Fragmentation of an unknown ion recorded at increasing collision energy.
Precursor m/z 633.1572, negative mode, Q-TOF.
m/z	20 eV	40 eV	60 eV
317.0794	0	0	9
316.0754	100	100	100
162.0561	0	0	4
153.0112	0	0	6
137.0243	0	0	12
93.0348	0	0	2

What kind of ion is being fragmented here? [2M-H]-
List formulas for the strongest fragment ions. 316.0754 C17H15ClNO3-
Identify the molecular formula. C17H16ClNO3
Structure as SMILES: O=C(c1cccc(O)c1)N1CCOC(c2ccc(Cl)cc2)C1
Proposed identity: 3-[2-(4-chlorophenyl)morpholine-4-carbonyl]phenol
